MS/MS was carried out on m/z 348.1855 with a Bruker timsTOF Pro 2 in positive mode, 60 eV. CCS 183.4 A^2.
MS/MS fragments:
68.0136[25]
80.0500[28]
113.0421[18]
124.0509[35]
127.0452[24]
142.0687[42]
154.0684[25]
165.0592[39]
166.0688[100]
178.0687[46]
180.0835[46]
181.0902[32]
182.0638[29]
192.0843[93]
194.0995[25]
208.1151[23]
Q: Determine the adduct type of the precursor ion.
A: [M+H]+
Q: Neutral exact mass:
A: 347.1780
Q: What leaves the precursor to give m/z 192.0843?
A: C6H12N4O
Q: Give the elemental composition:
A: C17H25N5OS
Q: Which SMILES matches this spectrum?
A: CCn1cc(C(=O)N2CCCCC2c2nc(C(C)(C)C)cs2)nn1
